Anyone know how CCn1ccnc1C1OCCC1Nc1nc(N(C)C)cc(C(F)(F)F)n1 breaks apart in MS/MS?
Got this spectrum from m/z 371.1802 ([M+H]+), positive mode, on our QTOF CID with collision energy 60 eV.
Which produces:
above 30% of base peak at m/z 109.0764 137.0714 119.0609 219.0860 137.1079 123.0556 165.1031 147.0923.
CCS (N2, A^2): 181.8
